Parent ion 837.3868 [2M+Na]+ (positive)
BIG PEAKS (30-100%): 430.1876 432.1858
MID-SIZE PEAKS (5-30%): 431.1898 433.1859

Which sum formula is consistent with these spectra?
C21H30ClN3O3
MS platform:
Bruker timsTOF Pro 2
Which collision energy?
20 eV
Collision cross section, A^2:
285.3
